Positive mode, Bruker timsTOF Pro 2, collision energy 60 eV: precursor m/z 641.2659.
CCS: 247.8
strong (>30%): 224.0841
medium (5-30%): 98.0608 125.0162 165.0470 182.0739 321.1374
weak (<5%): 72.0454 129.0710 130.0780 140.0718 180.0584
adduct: [2M+H]+
neutral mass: 320.1292
formula: C17H21ClN2O2
precursor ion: C34H43Cl2N4O4+
fragments: 224.0841 C12H15ClNO+, 182.0739 C10H13ClN+, 180.0584 C10H11ClN+, 165.0470 C10H10Cl+, 125.0162 C7H6Cl+, 98.0608 C5H8NO+
smiles: O=C1CCCC(CC(=O)N2CC(Cc3ccccc3Cl)C2)N1
